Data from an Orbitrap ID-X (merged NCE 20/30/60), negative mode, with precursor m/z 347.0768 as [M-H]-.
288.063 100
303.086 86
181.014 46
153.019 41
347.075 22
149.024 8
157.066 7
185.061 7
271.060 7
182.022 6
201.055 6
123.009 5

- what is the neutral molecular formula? C17H16O8
- Structure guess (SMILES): COC(=O)c1cc(OC)cc(O)c1Oc1cc(C)cc(O)c1C(=O)O
